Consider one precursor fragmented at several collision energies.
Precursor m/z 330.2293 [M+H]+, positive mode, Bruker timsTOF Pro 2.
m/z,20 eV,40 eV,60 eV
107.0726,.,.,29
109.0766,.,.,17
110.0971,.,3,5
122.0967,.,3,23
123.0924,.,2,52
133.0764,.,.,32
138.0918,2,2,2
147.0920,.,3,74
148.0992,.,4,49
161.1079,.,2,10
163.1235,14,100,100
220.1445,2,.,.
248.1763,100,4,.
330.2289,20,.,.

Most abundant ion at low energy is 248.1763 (C14H22N3O+); at high energy it is 163.1235 (C10H15N2+).
fragments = 248.1763 C14H22N3O+; 163.1235 C10H15N2+; 148.0992 C9H12N2+; 147.0920 C9H11N2+; 133.0764 C8H9N2+; 123.0924 C7H11N2+; 122.0967 C8H12N+; 109.0766 C6H9N2+
formula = C18H27N5O
smiles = O=C(CCCn1ccnc1C)N1CCCC1c1c(C)nn(C)c1C
